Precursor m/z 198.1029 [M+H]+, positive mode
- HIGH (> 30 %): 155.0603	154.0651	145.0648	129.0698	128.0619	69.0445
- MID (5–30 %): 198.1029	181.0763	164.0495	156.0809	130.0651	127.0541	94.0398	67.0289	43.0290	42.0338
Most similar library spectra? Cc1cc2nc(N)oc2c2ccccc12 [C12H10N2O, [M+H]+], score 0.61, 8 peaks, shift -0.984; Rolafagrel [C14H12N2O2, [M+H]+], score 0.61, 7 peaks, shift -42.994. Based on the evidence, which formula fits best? C12H11N3. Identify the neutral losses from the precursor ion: H3N (ammonia) to 181.0763. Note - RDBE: 9. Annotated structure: Nc1nccc(C=Cc2ccccc2)n1. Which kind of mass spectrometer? Orbitrap ID-X. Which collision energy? 60% (normalized).
